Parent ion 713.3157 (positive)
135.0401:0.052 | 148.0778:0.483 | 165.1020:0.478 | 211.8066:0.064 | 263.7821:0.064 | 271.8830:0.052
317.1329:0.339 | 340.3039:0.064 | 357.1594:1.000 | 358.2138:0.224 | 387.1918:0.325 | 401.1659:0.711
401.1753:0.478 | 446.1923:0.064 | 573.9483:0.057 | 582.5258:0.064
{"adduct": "[2M+Na]+", "neutral_mass": "345.1623", "formula": "C17H23N5OS", "precursor_ion": "C34H46N10NaO2S2+", "smiles": "CCc1ncc(C(=O)N2CCCC(Nc3ccc(N)nc3)CC2)s1", "instrument": "Bruker timsTOF Pro 2", "collision_energy": "60 eV", "ccs": "263.1"}
